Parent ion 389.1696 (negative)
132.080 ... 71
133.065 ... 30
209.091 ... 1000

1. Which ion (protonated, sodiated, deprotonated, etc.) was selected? [M+HCOO]-
2. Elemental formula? C17H23F3N2O2
3. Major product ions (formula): 209.091 C8H12F3N2O-; 133.065 C9H9O-; 132.080 C9H10N-
4. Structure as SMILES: O=C(NC(CO)Cc1ccccc1)NC1CCCC(C(F)(F)F)C1
5. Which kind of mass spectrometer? Bruker timsTOF Pro 2
6. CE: 40 eV
7. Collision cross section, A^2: 194.2
